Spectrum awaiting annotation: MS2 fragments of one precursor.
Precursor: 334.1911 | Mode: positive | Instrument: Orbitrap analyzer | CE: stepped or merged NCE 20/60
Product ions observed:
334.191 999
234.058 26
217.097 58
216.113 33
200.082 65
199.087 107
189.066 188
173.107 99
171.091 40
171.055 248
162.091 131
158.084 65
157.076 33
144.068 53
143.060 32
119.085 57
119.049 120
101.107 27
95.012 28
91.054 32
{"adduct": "[M+H]+", "formula": "C21H23N3O", "groups": "amide, benzene ring, pyridine", "name": "N-[(2,5-DIMETHYLPHENYL)METHYL]-1-ETHYL-4-(PYRIDIN-4-YL)-1H-PYRROLE-2-CARBOXAMIDE", "smiles": "CCn1cc(-c2ccncc2)cc1C(=O)NCc1cc(C)ccc1C"}
